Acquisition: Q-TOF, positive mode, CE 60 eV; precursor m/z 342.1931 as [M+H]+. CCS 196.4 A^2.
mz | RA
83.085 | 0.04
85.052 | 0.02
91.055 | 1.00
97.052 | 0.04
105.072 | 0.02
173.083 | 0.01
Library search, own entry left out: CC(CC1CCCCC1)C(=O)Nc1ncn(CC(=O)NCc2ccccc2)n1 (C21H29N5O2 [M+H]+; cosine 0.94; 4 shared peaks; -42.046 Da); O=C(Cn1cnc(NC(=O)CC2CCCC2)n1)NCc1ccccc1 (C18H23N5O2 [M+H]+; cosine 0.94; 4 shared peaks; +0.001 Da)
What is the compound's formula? C18H23N5O2
Calculate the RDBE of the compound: 10
Enter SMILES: O=C(Cn1cnc(NC(=O)C2CCCCC2)n1)NCc1ccccc1
